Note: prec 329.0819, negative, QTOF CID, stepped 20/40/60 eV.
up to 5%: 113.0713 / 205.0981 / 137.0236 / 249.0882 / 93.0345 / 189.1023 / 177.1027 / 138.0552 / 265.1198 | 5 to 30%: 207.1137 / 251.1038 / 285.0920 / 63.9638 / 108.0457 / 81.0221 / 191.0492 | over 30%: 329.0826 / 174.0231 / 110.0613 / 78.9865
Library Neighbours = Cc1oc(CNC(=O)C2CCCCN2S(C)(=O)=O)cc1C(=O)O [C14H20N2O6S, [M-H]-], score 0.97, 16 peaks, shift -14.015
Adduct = [M-H]-
Neutral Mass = 330.0886
Candidate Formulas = C13H18N2O6S (+1.9 ppm), C11H23O7PS (-3.1 ppm), C10H16F2N2O8 (+5.2 ppm), C10H22N2O6S2 (-8.3 ppm), C14H14ClF3N4 (+9.9 ppm); 84 CHNOPSFCl formulas within 10 ppm
Formula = C13H18N2O6S
Fragments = 174.0231 C6H8NO3S-, 110.0613 C6H8NO-, 78.9865 CH3O2S-
Groups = carboxylic acid; amide; sulfonamide; pyrrolidine; furan
Name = 5-{[(1-methanesulfonylpyrrolidin-2-yl)formamido]methyl}-2-methylfuran-3-carboxylic acid
Smiles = Cc1oc(CNC(=O)C2CCCN2S(C)(=O)=O)cc1C(=O)O
